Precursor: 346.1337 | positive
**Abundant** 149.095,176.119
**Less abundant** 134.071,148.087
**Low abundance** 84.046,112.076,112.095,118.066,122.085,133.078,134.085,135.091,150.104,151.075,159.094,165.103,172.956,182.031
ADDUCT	[M+H]+
CANDIDATE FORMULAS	C8H21ClFN9OS (+0.6 ppm), C16H19N5O2S (+1.4 ppm), C11H17F2N9S (-9.1 ppm), C20H21ClFNO (-9.1 ppm), C14H29Cl2NO2S (-9.2 ppm); 66 CHNOPSFCl formulas within 10 ppm
FORMULA	C16H19N5O2S
PRECURSOR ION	C16H20N5O2S+
SMILES	Cc1ncc2c(n1)CN(C(C)C(=O)Nc1sccc1C(N)=O)CC2
INSTRUMENT	Bruker timsTOF Pro 2
COLLISION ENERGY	40 eV
CCS	169.2
